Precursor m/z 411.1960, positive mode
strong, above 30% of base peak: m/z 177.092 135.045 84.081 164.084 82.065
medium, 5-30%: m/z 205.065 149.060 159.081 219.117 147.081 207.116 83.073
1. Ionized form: [M+H]+
2. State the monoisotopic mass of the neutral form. 410.1875
3. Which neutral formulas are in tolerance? C20H30N2O5S (+2.9 ppm), C23H32F2S2 (-6.4 ppm), C14H27FN6O7 (-9.3 ppm); 118 CHNOPSFCl formulas within 10 ppm
4. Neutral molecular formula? C20H30N2O5S
5. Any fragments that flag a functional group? 84.081 = tetrahydropyridinium (piperidine type)
6. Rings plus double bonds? 7
7. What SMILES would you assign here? CCCS(=O)(=O)NC1CCN(C(=O)COc2cccc3c2OC(C)(C)C3)CC1
8. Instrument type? Bruker timsTOF Pro 2
9. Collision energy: 40 eV
10. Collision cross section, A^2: 200.0
